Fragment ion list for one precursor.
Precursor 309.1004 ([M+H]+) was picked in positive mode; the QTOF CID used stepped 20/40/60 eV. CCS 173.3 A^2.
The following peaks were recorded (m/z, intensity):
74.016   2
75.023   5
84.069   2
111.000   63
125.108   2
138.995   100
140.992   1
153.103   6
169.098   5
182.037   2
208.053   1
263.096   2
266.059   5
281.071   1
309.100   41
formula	C15H17ClN2O3
groups	lactone; amide; tertiary amine; benzene ring; piperazine; aryl chloride
smiles	O=C1OCCC1N1CCN(C(=O)c2cccc(Cl)c2)CC1
name	3-[4-(3-chlorobenzoyl)piperazin-1-yl]oxolan-2-one
